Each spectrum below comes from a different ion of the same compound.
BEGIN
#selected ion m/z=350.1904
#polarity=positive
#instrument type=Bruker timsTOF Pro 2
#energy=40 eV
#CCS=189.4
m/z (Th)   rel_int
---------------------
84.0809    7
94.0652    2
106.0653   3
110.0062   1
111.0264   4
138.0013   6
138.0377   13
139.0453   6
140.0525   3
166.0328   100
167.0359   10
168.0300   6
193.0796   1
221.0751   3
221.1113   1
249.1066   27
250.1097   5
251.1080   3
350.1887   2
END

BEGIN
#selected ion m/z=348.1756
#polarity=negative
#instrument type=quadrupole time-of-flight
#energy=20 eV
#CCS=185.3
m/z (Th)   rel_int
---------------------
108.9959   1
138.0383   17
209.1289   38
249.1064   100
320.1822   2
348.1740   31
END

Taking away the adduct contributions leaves 349.1831 from 350.1904 as [M+H]+, 349.1829 from 348.1756 as [M-H]-.
What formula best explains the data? C18H27N3O2S
Main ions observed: from the [M-H]- precursor, 249.1064 C13H17N2OS-, 209.1289 C11H17N2O2-, 138.0383 C7H8NS-
Annotated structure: CCSc1cc(C(=O)N2CCCCC2C(=O)NC(C)(C)C)ccn1
